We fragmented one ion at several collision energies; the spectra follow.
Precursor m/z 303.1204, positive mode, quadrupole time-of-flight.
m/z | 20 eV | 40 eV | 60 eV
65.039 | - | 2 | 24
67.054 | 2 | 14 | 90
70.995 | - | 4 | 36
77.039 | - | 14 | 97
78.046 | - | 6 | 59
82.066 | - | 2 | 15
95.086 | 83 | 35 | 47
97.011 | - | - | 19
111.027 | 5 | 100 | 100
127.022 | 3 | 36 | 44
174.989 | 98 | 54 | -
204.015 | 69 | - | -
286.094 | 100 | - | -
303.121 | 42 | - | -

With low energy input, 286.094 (C13H20NO2S2+) is the prominent product ion; with high energy input, 111.027 (C6H7S+) is.
{"adduct": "[M+H]+", "fragments": "286.094 C13H20NO2S2+, 204.015 C7H10NO2S2+, 174.989 C6H7O2S2+, 111.027 C6H7S+, 97.011 C5H5S+, 95.086 C7H11+, 82.066 C5H8N+, 78.046 C6H6+", "formula": "C13H22N2O2S2", "smiles": "Cc1cc(S(=O)(=O)NCC2(N)CCCCC2)c(C)s1", "name": "N-[(1-aminocyclohexyl)methyl]-2,5-dimethylthiophene-3-sulfonamide"}
